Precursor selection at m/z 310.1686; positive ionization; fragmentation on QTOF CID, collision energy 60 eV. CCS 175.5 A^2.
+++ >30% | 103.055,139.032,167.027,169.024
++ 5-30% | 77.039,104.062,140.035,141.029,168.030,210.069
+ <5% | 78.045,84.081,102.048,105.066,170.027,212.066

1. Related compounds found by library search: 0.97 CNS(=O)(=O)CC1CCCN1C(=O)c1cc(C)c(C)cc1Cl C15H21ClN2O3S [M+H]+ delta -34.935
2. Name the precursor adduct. [M+H]+
3. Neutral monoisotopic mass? 309.1608
4. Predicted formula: C16H24ClN3O
5. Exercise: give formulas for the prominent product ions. 167.027 C9H8ClO+, 139.032 C8H8Cl+, 103.055 C8H7+
6. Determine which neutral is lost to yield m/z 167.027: C7H17N3
7. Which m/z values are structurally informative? 77.039 = phenyl
8. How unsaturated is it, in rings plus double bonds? 6
9. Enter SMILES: Cc1cc(Cl)c(C(=O)NCCN2CCN(C)CC2)cc1C
10. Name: 2-chloro-4,5-dimethyl-N-[2-(4-methylpiperazin-1-yl)ethyl]benzamide
